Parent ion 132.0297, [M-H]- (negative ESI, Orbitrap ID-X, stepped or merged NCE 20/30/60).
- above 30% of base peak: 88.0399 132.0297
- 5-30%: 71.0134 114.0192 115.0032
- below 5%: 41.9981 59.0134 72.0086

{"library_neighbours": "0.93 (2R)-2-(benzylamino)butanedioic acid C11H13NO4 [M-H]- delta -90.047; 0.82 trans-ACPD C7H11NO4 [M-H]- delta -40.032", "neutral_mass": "133.0375", "candidate_formulas": "C4H7NO4 (-4.0 ppm)", "formula": "C4H7NO4", "precursor_ion": "C4H6NO4-", "neutral_losses": "H3N (ammonia) to 115.0032, CO2 (carbon dioxide) to 88.0399", "class": "Carboxylic acids and derivatives / Amino acids, peptides, and analogues", "np_class": "Amino acids and Peptides > Small peptides > Aminoacids", "smiles": "NC(CC(=O)O)C(=O)O", "reported_from": "Caenorhabditis elegans, Homo sapiens, Escherichia coli, Chondria armata and 19 more"}
